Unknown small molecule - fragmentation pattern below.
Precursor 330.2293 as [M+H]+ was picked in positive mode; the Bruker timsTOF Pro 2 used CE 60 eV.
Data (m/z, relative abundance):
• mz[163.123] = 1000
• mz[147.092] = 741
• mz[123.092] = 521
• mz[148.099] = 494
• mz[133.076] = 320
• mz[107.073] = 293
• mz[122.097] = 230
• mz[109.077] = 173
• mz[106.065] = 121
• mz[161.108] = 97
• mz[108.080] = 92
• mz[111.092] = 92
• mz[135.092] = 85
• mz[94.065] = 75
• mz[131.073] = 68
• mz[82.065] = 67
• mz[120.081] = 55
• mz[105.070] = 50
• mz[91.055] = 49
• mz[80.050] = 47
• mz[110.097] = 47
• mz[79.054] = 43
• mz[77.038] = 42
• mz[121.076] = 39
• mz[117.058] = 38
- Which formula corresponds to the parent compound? C18H27N5O
- Structure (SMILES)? Cc1nn(C)c(C)c1C1CCCN1C(=O)CCCn1ccnc1C
